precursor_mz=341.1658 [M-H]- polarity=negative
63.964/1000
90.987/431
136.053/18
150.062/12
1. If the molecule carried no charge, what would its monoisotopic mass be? 342.1726
2. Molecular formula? C15H26N4O3S
3. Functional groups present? sulfone; urea; pyrazole
4. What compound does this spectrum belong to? N-(1-ethyl-3,5-dimethyl-1H-pyrazol-4-yl)-7,7-dimethyl-1,1-dioxo-1lambda6,4-thiazepane-4-carboxamide
5. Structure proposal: CCn1nc(C)c(NC(=O)N2CCC(C)(C)S(=O)(=O)CC2)c1C
6. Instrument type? Bruker timsTOF Pro 2
7. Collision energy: 60 eV
8. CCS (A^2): 194.0
